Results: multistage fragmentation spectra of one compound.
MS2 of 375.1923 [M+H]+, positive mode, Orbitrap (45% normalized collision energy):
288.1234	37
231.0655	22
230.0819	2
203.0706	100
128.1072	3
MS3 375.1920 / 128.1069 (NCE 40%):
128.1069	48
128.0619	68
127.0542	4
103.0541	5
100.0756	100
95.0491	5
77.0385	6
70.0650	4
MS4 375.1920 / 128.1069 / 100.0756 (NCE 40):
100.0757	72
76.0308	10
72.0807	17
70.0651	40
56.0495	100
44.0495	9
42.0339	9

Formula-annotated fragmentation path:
C20H27N2O5+, minus C13H13NO4 gives C7H14NO+, minus C2H4 gives C5H10NO+
{"formula": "C20H26N2O5", "name": "2-(7-hydroxy-4,8-dimethyl-2-oxo-2H-chromen-3-yl)-N-[3-(4-morpholinyl)propyl]acetamide", "smiles": "Cc1c(CC(=O)NCCCN2CCOCC2)c(=O)oc2c(C)c(O)ccc12"}
